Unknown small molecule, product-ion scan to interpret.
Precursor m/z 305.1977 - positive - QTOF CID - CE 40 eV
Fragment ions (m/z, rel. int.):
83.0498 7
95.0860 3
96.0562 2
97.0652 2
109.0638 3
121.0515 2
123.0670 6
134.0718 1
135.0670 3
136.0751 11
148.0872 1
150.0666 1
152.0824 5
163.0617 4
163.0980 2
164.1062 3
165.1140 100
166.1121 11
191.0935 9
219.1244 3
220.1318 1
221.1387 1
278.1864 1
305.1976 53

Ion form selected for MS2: [M+H]+
Computed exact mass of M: 304.1899
Which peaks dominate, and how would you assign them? 191.0935 C9H11N4O+; 165.1140 C8H13N4+; 136.0751 C8H10NO+
What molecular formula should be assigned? C16H24N4O2
Annotated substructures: amide; aniline nitrogen; pyrrolidine; pyrimidine
Enter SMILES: C1CCCN1c1ncncc1NC(=O)C(C)C1CCOCC1
Proposed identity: 2-(oxan-4-yl)-N-[4-(pyrrolidin-1-yl)pyrimidin-5-yl]propanamide
